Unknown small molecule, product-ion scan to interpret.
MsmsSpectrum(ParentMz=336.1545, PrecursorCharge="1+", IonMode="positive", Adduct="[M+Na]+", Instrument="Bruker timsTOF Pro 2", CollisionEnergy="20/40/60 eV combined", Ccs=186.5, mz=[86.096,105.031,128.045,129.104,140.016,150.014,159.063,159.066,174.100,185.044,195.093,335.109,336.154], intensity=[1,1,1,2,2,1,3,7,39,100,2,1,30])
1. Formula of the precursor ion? C15H19N7NaO+
2. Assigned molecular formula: C15H19N7O
3. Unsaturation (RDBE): 10
4. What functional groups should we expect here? nitrile; urea; pyrazole
5. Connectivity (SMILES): CC(C)(C)c1ccc(NC(=O)Nc2ccn(CCC#N)n2)nn1
